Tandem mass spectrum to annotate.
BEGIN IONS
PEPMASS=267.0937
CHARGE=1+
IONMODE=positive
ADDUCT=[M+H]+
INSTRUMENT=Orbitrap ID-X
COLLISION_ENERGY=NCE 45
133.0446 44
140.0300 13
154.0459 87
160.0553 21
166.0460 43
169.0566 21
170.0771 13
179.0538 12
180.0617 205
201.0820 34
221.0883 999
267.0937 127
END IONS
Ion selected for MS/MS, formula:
C13H13F2N2O2+
Formula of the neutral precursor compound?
C13H12F2N2O2
How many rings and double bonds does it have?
8
Detected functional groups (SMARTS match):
carboxylic acid; benzene ring; pyrazole; aryl fluoride
Tentative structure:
Cc1nn(-c2ccc(F)cc2F)c(C)c1CC(=O)O
